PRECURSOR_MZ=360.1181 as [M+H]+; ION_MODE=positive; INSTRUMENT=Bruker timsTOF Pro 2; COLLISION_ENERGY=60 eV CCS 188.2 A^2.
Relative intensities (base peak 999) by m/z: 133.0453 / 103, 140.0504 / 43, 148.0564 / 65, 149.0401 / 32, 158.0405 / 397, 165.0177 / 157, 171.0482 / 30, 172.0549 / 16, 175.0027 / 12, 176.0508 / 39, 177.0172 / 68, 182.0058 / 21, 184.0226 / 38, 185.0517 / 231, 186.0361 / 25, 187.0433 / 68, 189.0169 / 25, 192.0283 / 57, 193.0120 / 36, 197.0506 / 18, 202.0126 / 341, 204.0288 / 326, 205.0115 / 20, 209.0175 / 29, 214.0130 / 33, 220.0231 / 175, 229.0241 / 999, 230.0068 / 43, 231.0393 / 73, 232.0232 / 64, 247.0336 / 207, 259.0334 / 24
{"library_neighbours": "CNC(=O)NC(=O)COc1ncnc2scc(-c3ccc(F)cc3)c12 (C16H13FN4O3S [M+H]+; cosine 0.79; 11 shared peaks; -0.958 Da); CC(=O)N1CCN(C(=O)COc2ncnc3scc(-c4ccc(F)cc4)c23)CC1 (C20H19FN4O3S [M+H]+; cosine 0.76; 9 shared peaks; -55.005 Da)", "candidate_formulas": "C18H18FN3O2S (+1.2 ppm), C13H21F4N3S2 (-1.3 ppm), C21H17N3OS (+4.4 ppm), C15H17ClF3N5 (-4.6 ppm); 93 CHNOPSFCl formulas within 10 ppm", "formula": "C18H18FN3O2S", "fragments": "247.0336 C12H8FN2OS+, 231.0393 C12H8FN2S+, 230.0068 C12H5FNOS+, 229.0241 C12H6FN2S+, 214.0130 C12H5FNS+", "rdbe": "11", "smiles": "c1(-c2csc3ncnc(OCC(=O)NC(C)(C)C)c23)ccc(F)cc1"}
